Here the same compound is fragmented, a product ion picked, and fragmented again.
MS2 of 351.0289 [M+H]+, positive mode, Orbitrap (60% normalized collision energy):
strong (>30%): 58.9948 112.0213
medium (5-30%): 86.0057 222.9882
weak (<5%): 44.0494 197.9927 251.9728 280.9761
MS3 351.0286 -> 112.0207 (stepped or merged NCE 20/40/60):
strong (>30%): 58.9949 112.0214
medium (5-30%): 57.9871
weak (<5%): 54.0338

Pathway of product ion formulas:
C12H11ClF3N4OS+ -(C7H5ClF3N3O)-> C5H6NS+
Question: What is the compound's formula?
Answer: C12H10ClF3N4OS
Question: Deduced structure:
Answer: CC(N)c1ncc(C(=O)Nc2cc(C(F)(F)F)c(Cl)cn2)s1
